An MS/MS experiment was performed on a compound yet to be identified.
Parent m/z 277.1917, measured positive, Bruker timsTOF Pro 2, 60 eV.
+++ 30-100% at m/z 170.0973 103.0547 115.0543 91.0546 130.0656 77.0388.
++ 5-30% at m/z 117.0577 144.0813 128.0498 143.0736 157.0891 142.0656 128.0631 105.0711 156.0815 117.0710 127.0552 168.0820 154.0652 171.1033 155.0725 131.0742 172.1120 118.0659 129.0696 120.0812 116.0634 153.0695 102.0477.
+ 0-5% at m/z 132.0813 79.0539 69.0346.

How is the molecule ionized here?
[M+H]+
The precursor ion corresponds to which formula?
C16H25N2O2+
Are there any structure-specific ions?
91.0546 = benzyl/tropylium, 77.0388 = phenyl
Which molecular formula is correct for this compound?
C16H24N2O2
What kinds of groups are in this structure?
amide; tertiary amine; benzene ring; pyrrolidine
Structural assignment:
CC(C)OC(CN1CCC(C(N)=O)C1)c1ccccc1
Identity:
1-[2-phenyl-2-(propan-2-yloxy)ethyl]pyrrolidine-3-carboxamide
